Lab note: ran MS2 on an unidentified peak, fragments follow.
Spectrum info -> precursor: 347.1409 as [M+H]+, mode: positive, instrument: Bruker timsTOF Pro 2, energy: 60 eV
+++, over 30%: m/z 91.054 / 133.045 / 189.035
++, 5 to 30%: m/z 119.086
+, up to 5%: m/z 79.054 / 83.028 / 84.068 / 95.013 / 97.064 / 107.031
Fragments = 189.035 C11H6FO2+; 133.045 C9H6F+; 91.054 C7H7+
Formula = C18H19FN2O4
Rdbe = 10
Smiles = NC(=O)C1(CNC(=O)c2ccc(-c3ccccc3F)o2)CCOCC1
